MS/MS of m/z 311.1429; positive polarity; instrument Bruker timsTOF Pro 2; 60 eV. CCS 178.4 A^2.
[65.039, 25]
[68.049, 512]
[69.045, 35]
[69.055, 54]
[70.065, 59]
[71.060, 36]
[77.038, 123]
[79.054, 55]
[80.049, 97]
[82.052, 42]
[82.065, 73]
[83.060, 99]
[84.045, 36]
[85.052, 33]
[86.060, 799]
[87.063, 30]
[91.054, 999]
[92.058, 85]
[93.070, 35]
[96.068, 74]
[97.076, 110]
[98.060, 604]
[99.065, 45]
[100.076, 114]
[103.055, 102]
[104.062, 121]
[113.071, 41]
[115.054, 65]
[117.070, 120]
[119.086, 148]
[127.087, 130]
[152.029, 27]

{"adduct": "[M+H]+", "candidate_formulas": "C15H22N2O3S (+1.6 ppm), C10H17F3N6O2 (-2.9 ppm), C13H19FN6S (-6.4 ppm), C12H26N2O3S2 (-9.2 ppm), C13H21F3N2OS (+9.5 ppm); 37 CHNOPSFCl formulas within 10 ppm", "formula": "C15H22N2O3S", "fragments": "127.087 C6H11N2O+; 119.086 C9H11+; 104.062 C8H8+; 98.060 C5H8NO+; 91.054 C7H7+; 86.060 C4H8NO+; 77.038 C6H5+; 68.049 C4H6N+", "diagnostic_ions": "91.054 = benzyl/tropylium; 77.038 = phenyl", "smiles": "N1(S(=O)(=O)c2cccc(C(C)C)c2)CCOC2CNCC21"}
